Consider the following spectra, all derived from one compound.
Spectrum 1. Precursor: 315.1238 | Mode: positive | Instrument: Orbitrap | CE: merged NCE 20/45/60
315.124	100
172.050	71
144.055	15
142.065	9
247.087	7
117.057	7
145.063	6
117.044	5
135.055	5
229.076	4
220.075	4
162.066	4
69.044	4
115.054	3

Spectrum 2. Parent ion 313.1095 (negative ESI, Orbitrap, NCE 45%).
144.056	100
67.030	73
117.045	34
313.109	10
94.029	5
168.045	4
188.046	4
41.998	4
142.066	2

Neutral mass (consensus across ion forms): 314.1165 from 315.1238 as [M+H]+; 314.1168 from 313.1095 as [M-H]-
FORMULA: C19H14N4O
FRAGMENTS: from the [M-H]- precursor, 168.045 C11H6NO-; 144.056 C8H6N3-; 67.030 C3H3N2-; 41.998 CNO-
SMILES: O=C(Nc1ccc2ccccc2c1)c1ccc(-n2cccn2)nc1
NAME: N-(2-naphthyl)-6-(1H-pyrazol-1-yl)nicotinamide
